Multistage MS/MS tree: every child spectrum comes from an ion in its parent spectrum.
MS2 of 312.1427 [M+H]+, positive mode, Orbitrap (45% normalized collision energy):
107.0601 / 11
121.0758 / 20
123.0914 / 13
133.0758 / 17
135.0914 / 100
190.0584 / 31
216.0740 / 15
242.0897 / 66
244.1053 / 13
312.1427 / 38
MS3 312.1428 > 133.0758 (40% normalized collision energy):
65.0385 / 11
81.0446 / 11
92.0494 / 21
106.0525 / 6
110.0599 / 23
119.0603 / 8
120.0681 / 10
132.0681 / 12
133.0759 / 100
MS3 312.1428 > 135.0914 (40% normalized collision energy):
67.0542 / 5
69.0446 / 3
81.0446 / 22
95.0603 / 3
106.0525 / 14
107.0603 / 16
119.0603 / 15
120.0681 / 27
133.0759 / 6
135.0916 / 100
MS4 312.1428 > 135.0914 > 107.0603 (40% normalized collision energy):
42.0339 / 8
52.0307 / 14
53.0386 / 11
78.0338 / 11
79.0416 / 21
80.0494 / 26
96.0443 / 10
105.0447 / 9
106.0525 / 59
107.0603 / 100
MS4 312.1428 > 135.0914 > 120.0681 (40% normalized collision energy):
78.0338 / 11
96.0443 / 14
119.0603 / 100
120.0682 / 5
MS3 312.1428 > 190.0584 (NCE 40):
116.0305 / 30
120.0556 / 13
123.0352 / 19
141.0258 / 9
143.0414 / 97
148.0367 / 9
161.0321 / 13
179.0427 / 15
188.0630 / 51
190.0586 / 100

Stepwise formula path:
C14H17F3N5+ -(C6H8F3N3)-> C8H9N2+
C14H17F3N5+ -(C6H6F3N3)-> C8H11N2+ -(C2H4)-> C6H7N2+
C14H17F3N5+ -(C6H6F3N3)-> C8H11N2+ -(CH3)-> C7H8N2+
C14H17F3N5+ -(C7H10N2)-> C7H7F3N3+
Anyone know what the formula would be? C14H16F3N5. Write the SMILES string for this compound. Cc1cc(C(F)(F)F)nc(N2CCC(c3ncc[nH]3)CC2)n1.
